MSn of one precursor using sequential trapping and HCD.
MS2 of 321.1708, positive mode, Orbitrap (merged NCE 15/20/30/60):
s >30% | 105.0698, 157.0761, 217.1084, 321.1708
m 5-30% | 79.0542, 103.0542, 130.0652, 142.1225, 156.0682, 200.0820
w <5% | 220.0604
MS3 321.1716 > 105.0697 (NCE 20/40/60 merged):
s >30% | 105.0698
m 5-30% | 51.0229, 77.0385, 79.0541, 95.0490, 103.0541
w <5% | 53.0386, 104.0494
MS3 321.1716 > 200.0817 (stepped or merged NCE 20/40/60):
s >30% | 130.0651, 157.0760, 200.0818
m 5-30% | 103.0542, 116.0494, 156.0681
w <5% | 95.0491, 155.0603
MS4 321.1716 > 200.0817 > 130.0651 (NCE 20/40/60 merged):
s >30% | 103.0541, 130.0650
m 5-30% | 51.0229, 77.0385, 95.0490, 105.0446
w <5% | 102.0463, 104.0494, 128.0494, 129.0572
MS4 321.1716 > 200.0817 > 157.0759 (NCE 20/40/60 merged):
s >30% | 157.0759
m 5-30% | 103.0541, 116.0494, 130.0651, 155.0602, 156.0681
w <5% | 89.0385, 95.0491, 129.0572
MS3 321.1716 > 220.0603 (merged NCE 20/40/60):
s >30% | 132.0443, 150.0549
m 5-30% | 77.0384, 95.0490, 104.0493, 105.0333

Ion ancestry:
C19H21N4O+ -(C11H12N4O)-> C8H9+
C19H21N4O+ -(C8H11N)-> C11H10N3O+ -(C2H2N2O)-> C9H8N+
C19H21N4O+ -(C8H11N)-> C11H10N3O+ -(CHNO)-> C10H9N2+
Precursor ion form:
[M+H]+
Give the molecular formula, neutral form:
C19H20N4O
Can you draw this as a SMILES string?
CC(NC(=O)NCc1ccccc1-n1ccnc1)c1ccccc1
